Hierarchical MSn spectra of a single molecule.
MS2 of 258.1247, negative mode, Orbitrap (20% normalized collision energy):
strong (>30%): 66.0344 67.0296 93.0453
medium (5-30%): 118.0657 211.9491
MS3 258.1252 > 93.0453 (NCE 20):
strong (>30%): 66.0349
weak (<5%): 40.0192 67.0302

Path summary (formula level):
C14H16N3O2- -(C9H11NO2)-> C5H5N2-
Question: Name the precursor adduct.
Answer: [M-H]-
Question: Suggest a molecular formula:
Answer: C14H17N3O2
Question: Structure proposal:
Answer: CN(CCn1cccn1)C(C(=O)O)c1ccccc1
